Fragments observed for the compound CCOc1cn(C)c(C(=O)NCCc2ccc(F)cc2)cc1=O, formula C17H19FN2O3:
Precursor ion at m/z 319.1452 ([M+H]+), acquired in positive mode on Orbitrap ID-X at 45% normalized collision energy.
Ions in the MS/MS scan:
123.060 (rel. int. 0.221) C8H8F+, 125.047 (rel. int. 0.095) C6H7NO2+, 126.055 (rel. int. 0.576) C6H8NO2+, 291.114 (rel. int. 1.000) C15H16FN2O3+, 319.146 (rel. int. 0.122) C17H20FN2O3+
